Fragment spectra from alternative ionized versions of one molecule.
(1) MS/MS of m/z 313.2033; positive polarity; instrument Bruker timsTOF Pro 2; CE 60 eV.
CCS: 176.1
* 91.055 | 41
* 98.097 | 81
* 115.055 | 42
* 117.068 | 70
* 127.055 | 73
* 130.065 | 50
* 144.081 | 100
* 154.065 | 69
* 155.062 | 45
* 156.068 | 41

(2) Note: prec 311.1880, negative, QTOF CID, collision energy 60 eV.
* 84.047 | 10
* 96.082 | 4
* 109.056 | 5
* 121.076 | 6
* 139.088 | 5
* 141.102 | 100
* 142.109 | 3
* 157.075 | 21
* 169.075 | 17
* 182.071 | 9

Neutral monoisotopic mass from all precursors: 312.1960 from 313.2033 as [M+H]+, 312.1953 from 311.1880 as [M-H]-.
{"formula": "C18H24N4O", "fragments": "from the [M-H]- precursor, 182.071 C11H8N3-; 169.075 C11H9N2-; 157.075 C10H9N2-; 141.102 C7H13N2O-; 121.076 C7H9N2-", "smiles": "Cc1ccc(-c2n[nH]cc2CN2CC(C(N)=O)CCC2C)cc1"}
